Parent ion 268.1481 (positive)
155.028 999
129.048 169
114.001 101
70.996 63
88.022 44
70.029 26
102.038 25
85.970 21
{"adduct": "[M+H]+", "formula": "C13H21N3OS", "precursor_ion": "C13H22N3OS+", "smiles": "n1c(C)sc(NC(=O)NCC2(C)CCCC2)c1C", "instrument": "Bruker timsTOF Pro 2", "collision_energy": "40 eV", "ccs": "171.0"}
